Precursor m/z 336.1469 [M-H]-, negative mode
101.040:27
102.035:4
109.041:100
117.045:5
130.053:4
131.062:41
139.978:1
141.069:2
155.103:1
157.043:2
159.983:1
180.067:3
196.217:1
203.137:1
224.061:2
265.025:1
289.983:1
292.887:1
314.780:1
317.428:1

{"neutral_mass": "337.1539", "candidate_formulas": "C18H19N5O2 (+0.9 ppm), C13H22F3N5S (-1.9 ppm), C17H23NO6 (+4.9 ppm), C12H24ClN5O4 (+7.4 ppm); 38 CHNOPSFCl formulas within 10 ppm", "formula": "C18H19N5O2", "rdbe": "12", "groups": "amide; benzene ring; pyrrolidine; pyrazole", "smiles": "O=C(Cc1n[nH]c2ccccc12)N1CCCC1c1noc(C2CC2)n1", "instrument": "Bruker timsTOF Pro 2", "collision_energy": "60 eV", "ccs": "179.8"}
